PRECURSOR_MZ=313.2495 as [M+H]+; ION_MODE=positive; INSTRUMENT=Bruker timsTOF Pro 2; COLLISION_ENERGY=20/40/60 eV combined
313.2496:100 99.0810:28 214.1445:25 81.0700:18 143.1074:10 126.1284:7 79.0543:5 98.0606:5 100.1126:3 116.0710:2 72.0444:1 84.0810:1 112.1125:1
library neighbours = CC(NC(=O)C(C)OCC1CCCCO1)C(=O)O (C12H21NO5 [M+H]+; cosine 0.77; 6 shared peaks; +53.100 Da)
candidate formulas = C17H32N2O3 (+3.0 ppm), C15H29FN6 (-5.0 ppm), C17H32F4 (-5.7 ppm), C10H29FN8O2 (+7.9 ppm), C12H30F2N6O (-8.6 ppm); 6 CHNOPSFCl formulas within 10 ppm
formula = C17H32N2O3
smiles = CC1CCN(CCNC(=O)C(C)OCC2CCCCO2)CC1
